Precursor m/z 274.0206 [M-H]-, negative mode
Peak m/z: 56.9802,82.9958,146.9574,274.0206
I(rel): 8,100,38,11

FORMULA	C10H13NO4S2
PRECURSOR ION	C10H12NO4S2-
FRAGMENTS	146.9574 C4H3O2S2-, 82.9958 C4H3S-
SMILES	O=C(O)C1CCCCN1S(=O)(=O)c1cccs1
NAME	1-(thiophene-2-sulfonyl)piperidine-2-carboxylic acid
INSTRUMENT	Orbitrap ID-X, MSn scans merged into one pseudo-MS2
COLLISION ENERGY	NCE 20/30/40/60 merged
